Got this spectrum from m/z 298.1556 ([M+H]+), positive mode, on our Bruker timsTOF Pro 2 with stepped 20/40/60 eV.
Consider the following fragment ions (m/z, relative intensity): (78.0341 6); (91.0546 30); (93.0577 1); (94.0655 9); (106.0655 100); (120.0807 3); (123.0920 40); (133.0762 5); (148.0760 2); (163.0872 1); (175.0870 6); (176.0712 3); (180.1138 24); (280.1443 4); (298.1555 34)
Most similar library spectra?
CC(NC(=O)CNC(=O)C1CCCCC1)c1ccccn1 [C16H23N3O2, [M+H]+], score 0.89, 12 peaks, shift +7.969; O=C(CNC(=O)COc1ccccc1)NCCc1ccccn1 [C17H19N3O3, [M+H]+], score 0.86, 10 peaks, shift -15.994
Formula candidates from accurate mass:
C17H19N3O2 (+2.0 ppm), C14H23ClF3N (+4.1 ppm), C10H24FN5S2 (+8.8 ppm); 22 CHNOPSFCl formulas within 10 ppm
Composition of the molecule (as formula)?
C17H19N3O2
Diagnostic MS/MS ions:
91.0546 = benzyl/tropylium
Functional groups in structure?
amide, benzene ring, pyridine
Best-matching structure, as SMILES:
O=C(CNC(=O)Cc1ccccc1)NCCc1ccccn1
